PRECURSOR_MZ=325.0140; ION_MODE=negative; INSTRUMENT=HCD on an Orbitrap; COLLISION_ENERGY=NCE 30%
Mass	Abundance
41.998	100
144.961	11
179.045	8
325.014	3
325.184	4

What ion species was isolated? [M-H]-
What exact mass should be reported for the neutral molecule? 326.0225
Can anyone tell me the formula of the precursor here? C14H11Cl2N2O3-
Which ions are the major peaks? 179.045 C8H7N2O3-; 144.961 C6H3Cl2-; 41.998 CNO-
Looking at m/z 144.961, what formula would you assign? C6H3Cl2-
The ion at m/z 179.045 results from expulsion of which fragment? C6H4Cl2
Which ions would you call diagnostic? 41.998 = cyanate
Molecular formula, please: C14H12Cl2N2O3
Index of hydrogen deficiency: 9
Functional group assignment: amide, benzene ring, furan, aryl chloride
Any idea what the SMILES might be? O=C(NCCNC(=O)c1ccc(Cl)cc1Cl)c1ccco1
Best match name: N-(2-{[(2,4-dichlorophenyl)carbonyl]amino}ethyl)furan-2-carboxamide
